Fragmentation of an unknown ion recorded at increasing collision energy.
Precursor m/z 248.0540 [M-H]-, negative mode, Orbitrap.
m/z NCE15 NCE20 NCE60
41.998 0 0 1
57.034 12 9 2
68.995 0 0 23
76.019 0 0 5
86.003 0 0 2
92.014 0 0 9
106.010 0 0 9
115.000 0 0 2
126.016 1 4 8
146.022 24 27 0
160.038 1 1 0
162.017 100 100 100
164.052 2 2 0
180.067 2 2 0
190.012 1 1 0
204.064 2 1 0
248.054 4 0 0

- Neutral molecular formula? C10H10F3NO3
- In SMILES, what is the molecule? CC(C)Oc1nc(C(F)(F)F)ccc1C(=O)O
